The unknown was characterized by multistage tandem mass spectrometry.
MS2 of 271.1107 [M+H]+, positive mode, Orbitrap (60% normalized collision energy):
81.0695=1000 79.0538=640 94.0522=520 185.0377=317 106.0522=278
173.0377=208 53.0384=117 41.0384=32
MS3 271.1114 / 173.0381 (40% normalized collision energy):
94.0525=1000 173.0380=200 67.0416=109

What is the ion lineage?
C12H19N2O3S+, minus C6H10O gives C6H9N2O2S+
1. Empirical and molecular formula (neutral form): C12H18N2O3S
2. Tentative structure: CS(=O)(=O)c1ccc(NCC2(O)CCCC2)nc1
